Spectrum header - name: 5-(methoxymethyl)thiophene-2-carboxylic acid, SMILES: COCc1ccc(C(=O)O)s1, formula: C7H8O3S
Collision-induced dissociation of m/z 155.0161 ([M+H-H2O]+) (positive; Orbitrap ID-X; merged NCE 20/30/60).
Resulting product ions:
{"mz": [155.0160, 127.0209, 65.0382, 67.0539, 44.9792, 111.0260, 95.0487, 109.0102, 137.0054, 51.0227, 78.0460, 85.0103], "intensity": [100, 31, 21, 17, 16, 11, 10, 7, 7, 6, 6, 4]}
